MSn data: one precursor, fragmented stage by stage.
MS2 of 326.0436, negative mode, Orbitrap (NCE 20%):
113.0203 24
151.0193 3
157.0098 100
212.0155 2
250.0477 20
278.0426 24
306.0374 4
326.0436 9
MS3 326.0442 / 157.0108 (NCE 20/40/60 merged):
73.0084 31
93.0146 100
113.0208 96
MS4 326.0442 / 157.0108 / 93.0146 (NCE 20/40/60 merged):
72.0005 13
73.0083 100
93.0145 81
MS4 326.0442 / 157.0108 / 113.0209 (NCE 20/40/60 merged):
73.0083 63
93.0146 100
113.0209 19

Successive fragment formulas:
C15H8F4NO3-, minus C8H5F2NO gives C7H3F2O2-, minus CHFO2 gives C6H2F-
C15H8F4NO3-, minus C8H5F2NO gives C7H3F2O2-, minus CO2 gives C6H3F2-
1. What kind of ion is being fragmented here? [M-H]-
2. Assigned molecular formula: C15H9F4NO3
3. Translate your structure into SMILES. c1(F)cc(F)ccc1C(=O)OCC(=O)Nc1cc(F)cc(F)c1
